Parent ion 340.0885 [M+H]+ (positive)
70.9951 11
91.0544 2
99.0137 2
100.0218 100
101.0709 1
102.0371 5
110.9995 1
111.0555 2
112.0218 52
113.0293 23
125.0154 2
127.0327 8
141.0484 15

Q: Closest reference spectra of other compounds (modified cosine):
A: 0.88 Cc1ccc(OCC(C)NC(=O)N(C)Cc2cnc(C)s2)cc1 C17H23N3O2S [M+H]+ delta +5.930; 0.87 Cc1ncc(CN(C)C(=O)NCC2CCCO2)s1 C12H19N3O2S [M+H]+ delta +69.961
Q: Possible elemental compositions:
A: C15H18ClN3O2S (+1.2 ppm), C12H22Cl2F3NS (+3.0 ppm), C17H19Cl2NO2 (+5.7 ppm), C14H7F2N9 (+5.8 ppm), C14H15FN3O4P (+8.3 ppm); 89 CHNOPSFCl formulas within 10 ppm
Q: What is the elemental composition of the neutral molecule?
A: C15H18ClN3O2S
Q: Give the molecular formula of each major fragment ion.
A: 113.0293 C5H7NS+, 112.0218 C5H6NS+, 100.0218 C4H6NS+
Q: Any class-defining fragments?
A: 125.0154 = chlorobenzyl
Q: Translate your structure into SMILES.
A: Cc1ncc(CN(C)C(=O)NCCOc2ccc(Cl)cc2)s1
Q: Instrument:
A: Bruker timsTOF Pro 2
Q: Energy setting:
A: 60 eV
Q: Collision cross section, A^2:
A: 167.9
